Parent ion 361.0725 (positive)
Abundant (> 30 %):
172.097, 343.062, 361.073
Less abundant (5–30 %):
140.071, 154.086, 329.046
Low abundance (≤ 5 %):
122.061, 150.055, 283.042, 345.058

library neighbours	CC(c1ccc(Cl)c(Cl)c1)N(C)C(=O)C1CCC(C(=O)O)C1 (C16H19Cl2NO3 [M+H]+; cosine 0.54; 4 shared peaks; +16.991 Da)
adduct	[M+H]+
formula	C15H18Cl2N2O4
precursor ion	C15H19Cl2N2O4+
smiles	COC(=O)C1CC(O)CN(CC(=O)Nc2cc(Cl)ccc2Cl)C1
instrument	Bruker timsTOF Pro 2
collision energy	20 eV
ccs	185.3
